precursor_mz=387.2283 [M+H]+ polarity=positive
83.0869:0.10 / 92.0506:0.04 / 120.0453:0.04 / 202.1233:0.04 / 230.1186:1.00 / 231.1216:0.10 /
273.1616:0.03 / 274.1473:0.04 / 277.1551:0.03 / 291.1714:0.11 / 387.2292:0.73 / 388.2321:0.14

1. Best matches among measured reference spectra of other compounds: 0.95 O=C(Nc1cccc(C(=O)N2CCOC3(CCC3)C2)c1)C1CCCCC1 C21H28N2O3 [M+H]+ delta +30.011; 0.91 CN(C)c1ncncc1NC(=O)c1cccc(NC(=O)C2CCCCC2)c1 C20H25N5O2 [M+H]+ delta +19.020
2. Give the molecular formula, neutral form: C22H30N2O4
3. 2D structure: O=C(Nc1cccc(C(=O)N2CCOC3(CCOCC3)C2)c1)C1CCCCC1
4. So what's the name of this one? N-(3-{1,9-dioxa-4-azaspiro[5.5]undecane-4-carbonyl}phenyl)cyclohexanecarboxamide
5. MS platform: Bruker timsTOF Pro 2
6. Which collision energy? stepped 20/40/60 eV
7. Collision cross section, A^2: 202.5
